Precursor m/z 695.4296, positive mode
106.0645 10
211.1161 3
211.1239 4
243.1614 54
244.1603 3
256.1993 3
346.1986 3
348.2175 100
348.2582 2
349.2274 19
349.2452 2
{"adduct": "[2M+H]+", "formula": "C21H25N5", "fragments": "348.2175 C21H26N5+; 243.1614 C14H19N4+; 211.1239 C14H15N2+; 106.0645 C7H8N+", "groups": "aniline nitrogen, benzene ring, pyridine", "smiles": "Cc1ccncc1CNc1ccc(Cc2nnc3n2CCCCC3)cc1", "instrument": "Bruker timsTOF Pro 2", "collision_energy": "60 eV", "ccs": "264.2"}
